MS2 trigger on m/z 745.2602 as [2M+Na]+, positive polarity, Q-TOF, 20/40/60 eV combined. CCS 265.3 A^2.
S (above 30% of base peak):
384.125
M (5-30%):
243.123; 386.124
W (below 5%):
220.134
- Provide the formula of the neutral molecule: C19H23NO4S
- Best-matching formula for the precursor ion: C38H46N2NaO8S2+
- Assign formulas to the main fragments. 384.125 C19H23NNaO4S+
- Report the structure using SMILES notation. O=C(c1ccc(CS(=O)(=O)c2ccccc2)o1)N1CCCCCCC1
